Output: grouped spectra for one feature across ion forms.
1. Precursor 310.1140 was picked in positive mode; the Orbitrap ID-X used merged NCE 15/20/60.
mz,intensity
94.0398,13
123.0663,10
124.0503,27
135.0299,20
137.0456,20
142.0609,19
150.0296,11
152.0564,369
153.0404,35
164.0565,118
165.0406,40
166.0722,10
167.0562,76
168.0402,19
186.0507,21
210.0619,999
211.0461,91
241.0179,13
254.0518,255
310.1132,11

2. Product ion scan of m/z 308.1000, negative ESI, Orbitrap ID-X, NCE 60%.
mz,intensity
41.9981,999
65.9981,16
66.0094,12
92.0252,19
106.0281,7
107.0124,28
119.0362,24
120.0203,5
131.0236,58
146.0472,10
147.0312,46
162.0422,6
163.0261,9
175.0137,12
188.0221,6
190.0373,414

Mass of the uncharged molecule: 309.1067 from 310.1140 as [M+H]+; 309.1073 from 308.1000 as [M-H]-.
What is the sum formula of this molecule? C12H15N5O5. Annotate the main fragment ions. from the [M-H]- precursor, 190.0373 C7H4N5O2-, 147.0312 C6H3N4O-, 131.0236 C5HN5-, 41.9981 CNO-. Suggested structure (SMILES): c12ncn(CC(=O)O)c1[nH]c(NC(=O)OC(C)(C)C)nc2=O.
